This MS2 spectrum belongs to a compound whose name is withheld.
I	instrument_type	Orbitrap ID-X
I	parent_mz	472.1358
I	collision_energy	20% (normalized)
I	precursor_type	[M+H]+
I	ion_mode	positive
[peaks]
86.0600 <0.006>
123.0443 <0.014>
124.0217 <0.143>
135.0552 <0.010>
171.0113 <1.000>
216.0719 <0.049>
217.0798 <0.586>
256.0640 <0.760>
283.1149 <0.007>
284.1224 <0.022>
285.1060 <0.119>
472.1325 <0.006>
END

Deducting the [M+H]+ adduct from the precursor gives 472.1358 - 1.0073 = 471.1285 Da.
163 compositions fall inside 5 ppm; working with C23H25N3O4S2 (-0.3 ppm; RDBE 13).
Peak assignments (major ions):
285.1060 C16H17N2OS+, loss of C7H9NO3S
256.0640 C11H14NO4S+, loss of C12H12N2S
217.0798 C12H13N2S+, loss of C11H13NO4S
171.0113 C7H7O3S+, loss of C16H19N3OS
124.0217 C6H6NS+, loss of C17H20N2O4S
Fragment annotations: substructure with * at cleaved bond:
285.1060 *CCCC(=O)Nc1ccc(Sc2ccc(N)cc2)cc1
256.0640 *C(=O)CCCNS(=O)(=O)c1ccc(OC)cc1
217.0798 *Nc1ccc(Sc2ccc(N)cc2)cc1
171.0113 *S(=O)(=O)c1ccc(OC)cc1
Output: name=BI-6C9; formula=C23H25N3O4S2; smiles=COc1ccc(S(=O)(=O)NCCCC(=O)Nc2ccc(Sc3ccc(N)cc3)cc2)cc1
